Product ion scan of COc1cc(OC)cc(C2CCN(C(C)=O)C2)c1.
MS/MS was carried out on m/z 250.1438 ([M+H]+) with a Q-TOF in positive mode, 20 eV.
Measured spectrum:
250.144; 100%
208.134; 78%
191.107; 53%
179.107; 22%
165.091; 3%
Ion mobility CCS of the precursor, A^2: 164.0
